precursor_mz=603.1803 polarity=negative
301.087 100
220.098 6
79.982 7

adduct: [2M-H]-
formula: C12H18N2O5S
smiles: Cc1oc(S(N)(=O)=O)cc1C(=O)NC1(C)CCCOC1
name: 2-methyl-N-(3-methyloxan-3-yl)-5-sulfamoylfuran-3-carboxamide
instrument: Bruker timsTOF Pro 2
collision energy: 20/40/60 eV combined
ccs: 226.9
